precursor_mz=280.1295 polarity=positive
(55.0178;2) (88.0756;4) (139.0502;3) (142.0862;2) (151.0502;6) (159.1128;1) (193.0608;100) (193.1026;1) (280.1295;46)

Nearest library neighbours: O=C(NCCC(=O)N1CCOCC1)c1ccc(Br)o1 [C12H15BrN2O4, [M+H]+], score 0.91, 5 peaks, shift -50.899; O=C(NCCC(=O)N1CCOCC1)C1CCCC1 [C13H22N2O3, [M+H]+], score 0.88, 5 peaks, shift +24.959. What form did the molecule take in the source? [M+H]+. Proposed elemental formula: C13H17N3O4. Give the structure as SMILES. O=C(NCCC(=O)N1CCOCC1)c1ncccc1O. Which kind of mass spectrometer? Orbitrap ID-X. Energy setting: NCE 15.
